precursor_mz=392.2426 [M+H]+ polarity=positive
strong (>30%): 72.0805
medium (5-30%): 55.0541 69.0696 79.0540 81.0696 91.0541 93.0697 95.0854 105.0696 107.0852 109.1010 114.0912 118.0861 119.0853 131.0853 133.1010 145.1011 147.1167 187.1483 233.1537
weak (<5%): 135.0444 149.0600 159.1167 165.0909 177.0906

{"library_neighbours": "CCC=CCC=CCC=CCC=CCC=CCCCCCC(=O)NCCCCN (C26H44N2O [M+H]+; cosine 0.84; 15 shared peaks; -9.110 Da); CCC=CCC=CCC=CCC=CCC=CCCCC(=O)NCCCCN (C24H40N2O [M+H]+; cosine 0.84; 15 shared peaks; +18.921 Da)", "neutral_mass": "391.2359", "formula": "C22H33NO5", "precursor_ion": "C22H34NO5+", "rdbe": "7", "name": "Purpuride", "smiles": "CC(=O)NC(C(=O)OC1CCC(C)(C)C2CCC3=C(COC3=O)C12C)C(C)C", "instrument": "Orbitrap ID-X", "collision_energy": "NCE 60"}
